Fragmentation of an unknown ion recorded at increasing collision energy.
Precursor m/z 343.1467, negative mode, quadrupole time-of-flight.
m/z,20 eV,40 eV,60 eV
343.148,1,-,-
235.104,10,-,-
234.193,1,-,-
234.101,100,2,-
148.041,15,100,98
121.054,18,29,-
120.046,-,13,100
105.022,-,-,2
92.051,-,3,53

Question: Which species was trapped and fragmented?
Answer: [M-H]-
Question: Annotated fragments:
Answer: 234.101 C12H14N2O3-, 148.041 C8H6NO2-, 121.054 C7H7NO-, 92.051 C6H6N-
Question: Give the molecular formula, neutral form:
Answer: C19H21FN2O3
Question: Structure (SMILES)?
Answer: CCC(=O)NCC(=O)Nc1ccc(OCc2cccc(F)c2)cc1C
